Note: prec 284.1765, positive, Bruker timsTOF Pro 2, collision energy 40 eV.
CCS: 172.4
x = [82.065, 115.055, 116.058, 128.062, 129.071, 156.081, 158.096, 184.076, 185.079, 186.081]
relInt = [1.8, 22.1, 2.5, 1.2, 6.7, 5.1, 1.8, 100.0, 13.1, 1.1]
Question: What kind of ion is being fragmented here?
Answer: [M+H]+
Question: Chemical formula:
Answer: C17H21N3O
Question: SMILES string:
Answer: Cn1c(C(=O)N2CCCC(N)C2)ccc1-c1ccccc1
